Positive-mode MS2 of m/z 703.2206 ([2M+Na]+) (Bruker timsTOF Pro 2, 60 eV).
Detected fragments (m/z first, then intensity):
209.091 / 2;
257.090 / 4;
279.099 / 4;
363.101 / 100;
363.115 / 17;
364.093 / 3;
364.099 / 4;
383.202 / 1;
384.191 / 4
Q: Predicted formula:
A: C15H15F3N4O2
